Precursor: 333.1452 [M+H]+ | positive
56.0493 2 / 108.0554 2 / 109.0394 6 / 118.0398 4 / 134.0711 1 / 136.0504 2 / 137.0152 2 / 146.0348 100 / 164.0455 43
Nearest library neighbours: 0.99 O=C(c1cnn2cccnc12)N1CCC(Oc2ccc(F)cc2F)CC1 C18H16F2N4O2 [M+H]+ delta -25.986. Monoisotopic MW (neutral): 332.1386. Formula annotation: C18H16N6O. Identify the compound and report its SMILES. n12cccnc1c(C(=O)Nc1cccc(-n3nc(C)cc3C)c1)cn2. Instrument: Orbitrap ID-X. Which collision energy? NCE 60.
